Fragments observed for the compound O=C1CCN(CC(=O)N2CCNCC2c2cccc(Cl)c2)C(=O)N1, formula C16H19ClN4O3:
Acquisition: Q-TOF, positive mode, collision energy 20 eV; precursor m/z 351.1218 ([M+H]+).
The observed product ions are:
BEGIN PEAKS
[197.085 100]
[351.123 76]
[155.046 25]
[127.051 21]
[334.096 3]
[333.112 2]
END PEAKS
Ion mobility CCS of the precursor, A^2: 185.3
